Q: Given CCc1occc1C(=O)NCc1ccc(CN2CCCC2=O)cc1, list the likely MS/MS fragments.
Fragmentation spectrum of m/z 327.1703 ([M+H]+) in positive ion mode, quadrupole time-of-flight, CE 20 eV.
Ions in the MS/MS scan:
- >30%: 188.108 [C12H14NO+]
- 5-30%: 327.171 [C19H23N2O3+] 242.118 [C15H16NO2+] 176.108 [C11H14NO+] 123.045 [C7H7O2+] 98.060 [C5H8NO+]
- <5%: 310.144 [C19H20NO3+]
CCS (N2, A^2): 175.2
